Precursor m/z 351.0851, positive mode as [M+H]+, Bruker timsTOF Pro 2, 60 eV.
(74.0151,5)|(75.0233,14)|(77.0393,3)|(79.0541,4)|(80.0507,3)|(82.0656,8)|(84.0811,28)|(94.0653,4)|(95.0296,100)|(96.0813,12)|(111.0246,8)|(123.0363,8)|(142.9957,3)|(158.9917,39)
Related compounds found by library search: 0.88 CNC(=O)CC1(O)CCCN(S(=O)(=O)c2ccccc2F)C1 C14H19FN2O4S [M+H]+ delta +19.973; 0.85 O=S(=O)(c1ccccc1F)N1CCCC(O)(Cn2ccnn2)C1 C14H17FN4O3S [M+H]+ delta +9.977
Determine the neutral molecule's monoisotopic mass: 350.0770
Possible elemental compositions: C15H14F4O5 (+0.2 ppm), C13H17ClF2N4OS (-0.4 ppm), C13H19FN2O4S2 (+2.3 ppm), C12H21ClF2O5S (+3.4 ppm), C11H16FN4O6P (-3.8 ppm); 126 CHNOPSFCl formulas within 10 ppm
Which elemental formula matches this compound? C13H19FN2O4S2
Can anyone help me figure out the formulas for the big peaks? 158.9917 C6H4FO2S+; 96.0813 C6H10N+; 95.0296 C6H4F+; 84.0811 C5H10N+; 75.0233 C6H3+
Structure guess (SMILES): CS(=O)(=O)NCC1CCCCN1S(=O)(=O)c1ccccc1F
